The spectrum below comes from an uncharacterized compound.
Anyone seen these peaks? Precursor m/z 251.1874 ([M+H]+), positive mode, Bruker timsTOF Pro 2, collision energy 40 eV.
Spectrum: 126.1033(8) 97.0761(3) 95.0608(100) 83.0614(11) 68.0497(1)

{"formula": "C13H22N4O", "smiles": "CN(Cc1cnn(C)c1)C(=O)NC1CCCCC1"}
